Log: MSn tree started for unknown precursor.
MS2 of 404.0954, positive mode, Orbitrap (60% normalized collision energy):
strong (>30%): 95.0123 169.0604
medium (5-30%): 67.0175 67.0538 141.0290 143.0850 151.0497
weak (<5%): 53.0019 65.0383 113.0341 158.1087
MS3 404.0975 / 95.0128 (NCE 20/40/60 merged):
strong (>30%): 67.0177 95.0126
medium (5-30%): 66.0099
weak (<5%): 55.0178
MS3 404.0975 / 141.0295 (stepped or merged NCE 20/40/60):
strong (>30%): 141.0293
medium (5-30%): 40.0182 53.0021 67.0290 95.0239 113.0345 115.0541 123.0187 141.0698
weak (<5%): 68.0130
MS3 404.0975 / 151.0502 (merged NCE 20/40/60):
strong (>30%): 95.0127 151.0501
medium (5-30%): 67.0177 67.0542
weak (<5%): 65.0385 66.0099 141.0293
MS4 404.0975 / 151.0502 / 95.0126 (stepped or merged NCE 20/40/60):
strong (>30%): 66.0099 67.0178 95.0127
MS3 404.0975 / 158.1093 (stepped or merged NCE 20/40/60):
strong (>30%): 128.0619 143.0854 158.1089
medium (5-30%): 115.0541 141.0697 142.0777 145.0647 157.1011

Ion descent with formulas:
C19H23BrN3O2+, minus C12H16BrN gives C7H7N2O2+, minus C2H4N2 gives C5H3O2+
C19H23BrN3O2+, minus C7H9BrN3O2 gives C12H14+
{"adduct": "[M+H]+", "formula": "C19H22BrN3O2", "smiles": "CCn1nc(C(=O)N2CCC(C)(c3ccc(Br)cc3)CC2)ccc1=O", "name": "6-[4-(4-bromophenyl)-4-methylpiperidine-1-carbonyl]-2-ethyl-2,3-dihydropyridazin-3-one"}
